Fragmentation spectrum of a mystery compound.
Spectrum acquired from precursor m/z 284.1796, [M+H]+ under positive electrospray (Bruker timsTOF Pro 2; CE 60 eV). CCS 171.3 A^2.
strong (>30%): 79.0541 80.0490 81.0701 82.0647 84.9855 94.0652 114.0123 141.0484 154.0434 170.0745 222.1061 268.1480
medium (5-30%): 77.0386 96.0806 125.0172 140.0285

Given [M+H]+, one obtains M = 284.1796 - 1.0073 = 283.1723 Da.
13 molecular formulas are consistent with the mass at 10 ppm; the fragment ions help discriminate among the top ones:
C14H25N3OS +1.7 ppm, 100%
C13H27ClFNO2 +3.1 ppm, 60%
C12H27FNO3P +3.8 ppm, 60%
C14H22FN3O2 +9.6 ppm, 69%
C14H25N3OS explains m/z 84.9855 as C2HN2S+, a fragment for which C14H22FN3O2 has no subformula.
The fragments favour C14H25N3OS (+1.7 ppm; RDBE 4).
Explained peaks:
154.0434 C6H8N3S+, loss of C8H18O
141.0484 C6H9N2S+, loss of C8H17NO
114.0123 C3H4N3S+, loss of C11H22O
84.9855 C2HN2S+, loss of C12H25NO
79.0541 C6H7+, loss of C8H19N3OS
Annotated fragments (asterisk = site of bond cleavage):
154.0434 *N(*)c1nnc(C(C)(C)C)s1
141.0484 *c1nnc(C(C)(C)C)s1
84.9855 *c1nnc(*)s1
This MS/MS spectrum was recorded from CCOCC1CCN(c2nnc(C(C)(C)C)s2)CC1, which has the formula C14H25N3OS.
